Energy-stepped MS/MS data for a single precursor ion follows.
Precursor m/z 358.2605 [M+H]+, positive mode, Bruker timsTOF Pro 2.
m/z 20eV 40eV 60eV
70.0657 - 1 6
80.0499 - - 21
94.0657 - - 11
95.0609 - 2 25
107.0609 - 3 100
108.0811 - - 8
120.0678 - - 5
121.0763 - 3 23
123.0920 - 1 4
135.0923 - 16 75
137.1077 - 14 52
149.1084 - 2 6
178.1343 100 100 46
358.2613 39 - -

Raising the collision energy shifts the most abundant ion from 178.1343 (C10H16N3+) to 107.0609 (C6H7N2+).
Fragments	178.1343 C10H16N3+, 137.1077 C8H13N2+, 135.0923 C8H11N2+, 121.0763 C7H9N2+, 107.0609 C6H7N2+, 95.0609 C5H7N2+, 94.0657 C6H8N+, 80.0499 C5H6N+
Formula	C20H31N5O
Smiles	CCn1cc(C2OCCCC2CN2CCC(c3ccnn3C)CC2)cn1
Name	1-{[(2R,3S)-2-(1-ethyl-1H-pyrazol-4-yl)oxan-3-yl]methyl}-4-(1-methyl-1H-pyrazol-5-yl)piperidine
